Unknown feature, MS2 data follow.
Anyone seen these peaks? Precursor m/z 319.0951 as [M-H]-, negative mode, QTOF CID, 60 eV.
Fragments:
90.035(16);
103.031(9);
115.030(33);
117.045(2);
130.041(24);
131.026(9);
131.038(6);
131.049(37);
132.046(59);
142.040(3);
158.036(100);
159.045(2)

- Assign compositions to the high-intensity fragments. 132.046 C8H6NO-, 131.026 C7H3N2O-, 130.041 C7H4N3-, 115.030 C7H3N2-, 90.035 C6H4N-
- Anyone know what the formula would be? C16H12N6O2
- What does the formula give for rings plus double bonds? 14
- Functional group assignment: amide, benzene ring, pyridine, furan
- Suggested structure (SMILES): Cc1ccc2oc(C(=O)Nc3ccc(-n4cnnn4)cc3)cc2n1
- Identify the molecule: 5-methyl-N-[4-(1H-1,2,3,4-tetrazol-1-yl)phenyl]furo[3,2-b]pyridine-2-carboxamide
